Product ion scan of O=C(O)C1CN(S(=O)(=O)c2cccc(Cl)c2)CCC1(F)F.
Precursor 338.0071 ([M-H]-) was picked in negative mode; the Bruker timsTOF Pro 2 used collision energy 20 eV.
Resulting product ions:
Peak m/z:
294.0181, 274.0115, 254.0052, 174.9630
int:
999, 537, 169, 63
CCS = 164.2
